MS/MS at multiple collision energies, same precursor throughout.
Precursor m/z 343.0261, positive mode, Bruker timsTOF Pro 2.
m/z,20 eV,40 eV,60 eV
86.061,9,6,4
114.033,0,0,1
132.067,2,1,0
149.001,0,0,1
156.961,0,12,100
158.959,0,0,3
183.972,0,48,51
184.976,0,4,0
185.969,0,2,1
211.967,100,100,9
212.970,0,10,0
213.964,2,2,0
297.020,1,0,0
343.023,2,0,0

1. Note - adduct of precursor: [M+H]+
2. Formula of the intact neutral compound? C14H12Cl2N2O4
3. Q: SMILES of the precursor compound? O=C(O)C1COCCN1C(=O)c1[nH]c2ccc(Cl)cc2c1Cl
4. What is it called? 4-(3,5-dichloro-1H-indole-2-carbonyl)morpholine-3-carboxylic acid
